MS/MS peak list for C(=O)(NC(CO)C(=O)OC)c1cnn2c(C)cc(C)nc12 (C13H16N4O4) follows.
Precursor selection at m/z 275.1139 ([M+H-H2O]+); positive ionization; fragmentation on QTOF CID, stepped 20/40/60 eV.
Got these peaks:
STRONG: 173.083 [C9H9N4+] 174.069 187.099 [C10H11N4+] 275.115 [C13H15N4O3+]
MEDIUM: 133.076 146.072 [C8H8N3+] 160.087 172.075 215.094 [C11H11N4O+]
WEAK: 78.034 105.045 107.061 119.060
Ion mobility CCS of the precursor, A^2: 157.7
